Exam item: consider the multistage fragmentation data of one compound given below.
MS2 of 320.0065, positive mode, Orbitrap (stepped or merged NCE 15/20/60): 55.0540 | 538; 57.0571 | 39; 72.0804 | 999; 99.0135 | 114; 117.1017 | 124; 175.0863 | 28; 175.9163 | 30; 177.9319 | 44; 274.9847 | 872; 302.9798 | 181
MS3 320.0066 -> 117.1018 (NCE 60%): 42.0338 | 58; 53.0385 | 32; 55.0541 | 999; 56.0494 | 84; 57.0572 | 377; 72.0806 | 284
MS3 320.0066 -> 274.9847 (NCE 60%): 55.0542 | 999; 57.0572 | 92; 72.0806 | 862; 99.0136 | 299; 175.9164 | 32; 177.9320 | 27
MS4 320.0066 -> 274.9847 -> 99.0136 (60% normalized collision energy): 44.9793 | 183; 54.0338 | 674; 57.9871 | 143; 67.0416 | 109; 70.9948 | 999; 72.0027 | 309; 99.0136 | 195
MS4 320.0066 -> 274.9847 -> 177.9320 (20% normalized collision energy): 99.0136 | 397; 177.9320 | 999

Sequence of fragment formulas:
C10H15BrN3O2S+ -(C5H2BrNOS)-> C5H13N2O+
C10H15BrN3O2S+ -(CH3NO)-> C9H12BrN2OS+ -(C5H7BrNO)-> C4H5NS+
C10H15BrN3O2S+ -(CH3NO)-> C9H12BrN2OS+ -(C5H7NO)-> C4H5BrNS+
adduct: [M+H]+
formula: C10H14BrN3O2S
smiles: CC(C)C(NC(=O)Nc1cscc1Br)C(N)=O
